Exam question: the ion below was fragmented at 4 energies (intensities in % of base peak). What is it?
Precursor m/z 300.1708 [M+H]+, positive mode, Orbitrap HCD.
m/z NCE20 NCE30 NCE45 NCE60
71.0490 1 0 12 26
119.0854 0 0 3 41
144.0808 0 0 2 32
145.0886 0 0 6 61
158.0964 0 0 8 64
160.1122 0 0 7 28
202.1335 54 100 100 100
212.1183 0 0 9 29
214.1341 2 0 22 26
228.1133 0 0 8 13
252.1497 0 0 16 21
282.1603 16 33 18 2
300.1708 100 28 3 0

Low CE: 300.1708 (C17H22N3O2+) most intense. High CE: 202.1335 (C12H16N3+) most intense.
1. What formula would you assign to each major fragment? 282.1603 C17H20N3O+, 252.1497 C16H18N3+, 228.1133 C13H14N3O+, 214.1341 C13H16N3+, 212.1183 C13H14N3+, 202.1335 C12H16N3+, 119.0854 C9H11+, 71.0490 C4H7O+
2. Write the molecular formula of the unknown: C17H21N3O2
3. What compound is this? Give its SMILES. Cc1cc(C)c(-c2cc(NC(=O)C3CCOC3)n[nH]2)cc1C
